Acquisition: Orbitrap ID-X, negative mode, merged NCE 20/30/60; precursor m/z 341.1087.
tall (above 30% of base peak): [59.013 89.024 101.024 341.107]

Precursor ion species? [M-H]-
Mass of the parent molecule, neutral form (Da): 342.1162
What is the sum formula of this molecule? C12H22O11
Loss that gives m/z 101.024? C8H16O8
Assign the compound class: Organic oxygen compounds > Organooxygen compounds
Predicted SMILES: OCC1OC(OCC2OC(O)C(O)C(O)C2O)C(O)C(O)C1O
Structure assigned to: melibiose
Has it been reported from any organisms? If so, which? Escherichia coli, Homo sapiens, Gentiana lutea, Acanthophyllum gypsophiloides and 3 more
